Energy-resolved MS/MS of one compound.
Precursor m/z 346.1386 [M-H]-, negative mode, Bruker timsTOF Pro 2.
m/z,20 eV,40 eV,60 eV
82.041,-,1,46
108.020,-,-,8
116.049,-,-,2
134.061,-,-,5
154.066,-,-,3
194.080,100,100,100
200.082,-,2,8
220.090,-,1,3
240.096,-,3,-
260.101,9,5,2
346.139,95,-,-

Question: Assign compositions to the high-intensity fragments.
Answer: 194.080 C8H11F3NO-; 82.041 C3H4N3-
Question: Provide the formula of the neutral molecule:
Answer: C15H20F3N3O3
Question: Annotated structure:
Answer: CC(C)(C(=O)O)n1ccc(NC(=O)C2CCCC(C(F)(F)F)C2)n1
